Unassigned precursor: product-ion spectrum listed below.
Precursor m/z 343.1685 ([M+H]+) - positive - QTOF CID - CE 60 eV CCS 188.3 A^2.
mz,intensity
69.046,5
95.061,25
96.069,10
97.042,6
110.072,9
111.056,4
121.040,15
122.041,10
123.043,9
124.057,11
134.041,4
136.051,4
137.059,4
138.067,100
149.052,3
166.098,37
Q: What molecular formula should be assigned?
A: C17H19FN6O
Q: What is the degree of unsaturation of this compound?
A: 11
Q: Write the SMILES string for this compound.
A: CCn1nc(C)c(NC(=O)Nc2cnn(-c3ccccc3F)c2)c1C
Q: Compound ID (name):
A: 3-(1-ethyl-3,5-dimethyl-1H-pyrazol-4-yl)-1-[1-(2-fluorophenyl)-1H-pyrazol-4-yl]urea
